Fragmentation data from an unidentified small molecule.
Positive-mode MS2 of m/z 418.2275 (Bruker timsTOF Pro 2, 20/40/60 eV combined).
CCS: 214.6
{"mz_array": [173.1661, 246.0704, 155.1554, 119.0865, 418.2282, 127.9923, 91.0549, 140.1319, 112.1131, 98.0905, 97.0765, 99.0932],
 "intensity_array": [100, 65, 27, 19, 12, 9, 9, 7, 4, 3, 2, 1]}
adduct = [M+H]+
neutral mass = 417.2198
precursor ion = C21H32N5O2S+
formula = C21H31N5O2S
rdbe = 9
smiles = CC1CN(CC(C)(C)O)CCN1C(=O)Nc1nnc(C(C)(C)c2ccccc2)s1
